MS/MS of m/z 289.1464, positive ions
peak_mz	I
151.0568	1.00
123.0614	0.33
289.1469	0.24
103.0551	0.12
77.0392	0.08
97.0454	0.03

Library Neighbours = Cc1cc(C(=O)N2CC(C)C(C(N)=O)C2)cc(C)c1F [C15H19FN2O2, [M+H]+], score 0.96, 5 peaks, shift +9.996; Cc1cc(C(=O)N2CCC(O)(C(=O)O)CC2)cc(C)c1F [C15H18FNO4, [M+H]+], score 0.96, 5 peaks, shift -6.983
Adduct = [M+H]+
Formula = C15H17FN4O
Fragments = 151.0568 C9H8FO+, 123.0614 C8H8F+
Smiles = Cc1cc(C(=O)N2CCC(c3nnc[nH]3)C2)cc(C)c1F
Instrument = Bruker timsTOF Pro 2
Collision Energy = stepped 20/40/60 eV
Ccs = 168.6
